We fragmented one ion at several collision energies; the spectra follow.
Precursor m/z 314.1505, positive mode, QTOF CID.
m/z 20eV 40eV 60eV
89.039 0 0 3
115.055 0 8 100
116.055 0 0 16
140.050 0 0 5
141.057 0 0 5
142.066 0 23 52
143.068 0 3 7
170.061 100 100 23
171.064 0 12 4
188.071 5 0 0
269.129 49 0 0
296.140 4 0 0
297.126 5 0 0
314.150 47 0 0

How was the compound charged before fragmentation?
[M+H]+
Peak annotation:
269.129 C16H17N2O2+; 170.061 C11H8NO+; 142.066 C10H8N+
Candidate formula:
C17H19N3O3
Predicted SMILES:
COC1CC(C(N)=O)N(C(=O)c2cccc3ccc(C)nc23)C1
